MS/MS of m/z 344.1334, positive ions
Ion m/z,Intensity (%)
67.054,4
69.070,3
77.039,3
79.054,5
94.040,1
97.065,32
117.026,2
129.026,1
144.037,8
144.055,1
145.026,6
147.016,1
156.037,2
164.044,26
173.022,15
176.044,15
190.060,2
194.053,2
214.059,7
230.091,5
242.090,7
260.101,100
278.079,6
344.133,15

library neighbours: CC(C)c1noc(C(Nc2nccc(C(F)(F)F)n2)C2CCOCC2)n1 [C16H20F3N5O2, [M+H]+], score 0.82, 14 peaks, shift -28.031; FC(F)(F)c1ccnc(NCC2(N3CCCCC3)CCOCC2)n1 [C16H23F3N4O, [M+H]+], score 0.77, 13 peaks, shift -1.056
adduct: [M+H]+
formula: C14H16F3N5O2
precursor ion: C14H17F3N5O2+
fragments: 260.101 C11H13F3N3O+; 164.044 C5H5F3N3+; 97.065 C6H9O+
groups: pyrimidine; trifluoromethyl
smiles: Cc1noc(C(Nc2nccc(C(F)(F)F)n2)C2CCOCC2)n1
instrument: Bruker timsTOF Pro 2
collision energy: stepped 20/40/60 eV
ccs: 173.6
